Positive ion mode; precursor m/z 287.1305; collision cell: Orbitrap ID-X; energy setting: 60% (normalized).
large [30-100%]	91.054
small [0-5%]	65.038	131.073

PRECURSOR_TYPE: [M+H]+. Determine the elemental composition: C17H19ClN2. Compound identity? (3R,4S)-1-Benzyl-4-(4-chlorophenyl)pyrrolidin-3-amine. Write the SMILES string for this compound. NC1CN(Cc2ccccc2)CC1c1ccc(Cl)cc1.
